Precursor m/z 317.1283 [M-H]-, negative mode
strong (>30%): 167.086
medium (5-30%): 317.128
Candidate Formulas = C11H24ClFN2O5 (-0.6 ppm), C17H22ClF3 (-2.0 ppm), C20H18N2O2 (-3.9 ppm); 21 CHNOPSFCl formulas within 5 ppm
Formula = C20H18N2O2
Groups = amide, methoxy, benzene ring, pyridine
Smiles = COc1ccc(NC(=O)C(c2ccccc2)c2ccccc2)cn1
Instrument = Orbitrap ID-X
Collision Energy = NCE 15%
